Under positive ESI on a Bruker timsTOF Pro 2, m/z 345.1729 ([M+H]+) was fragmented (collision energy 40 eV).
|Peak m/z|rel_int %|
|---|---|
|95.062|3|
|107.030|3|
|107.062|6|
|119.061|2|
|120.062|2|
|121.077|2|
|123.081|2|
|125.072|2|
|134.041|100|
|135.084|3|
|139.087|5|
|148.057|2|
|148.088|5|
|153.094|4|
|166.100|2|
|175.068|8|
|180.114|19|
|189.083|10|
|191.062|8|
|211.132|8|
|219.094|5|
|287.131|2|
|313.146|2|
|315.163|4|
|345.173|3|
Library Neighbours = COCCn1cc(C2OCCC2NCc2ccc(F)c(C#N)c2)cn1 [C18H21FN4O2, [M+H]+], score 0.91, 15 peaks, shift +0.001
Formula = C18H21FN4O2
Fragments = 219.094 C12H12FN2O+, 191.062 C10H8FN2O+, 189.083 C11H10FN2+, 175.068 C10H8FN2+, 134.041 C8H5FN+
Smiles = COCCn1cc(C2OCCC2NCc2cccc(C#N)c2F)cn1
